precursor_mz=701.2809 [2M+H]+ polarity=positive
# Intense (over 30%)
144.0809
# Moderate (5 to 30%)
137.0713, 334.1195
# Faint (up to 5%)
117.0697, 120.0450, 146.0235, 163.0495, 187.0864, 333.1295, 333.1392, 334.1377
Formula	C19H18N4O3
Fragments	334.1195 C19H16N3O3+, 163.0495 C8H7N2O2+, 146.0235 C8H4NO2+, 144.0809 C10H10N+, 137.0713 C7H9N2O+
Smiles	NC(=O)c1ccc(NC(=O)C(=O)NCCc2c[nH]c3ccccc23)cc1
Instrument	Bruker timsTOF Pro 2
Collision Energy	60 eV
Ccs	250.8
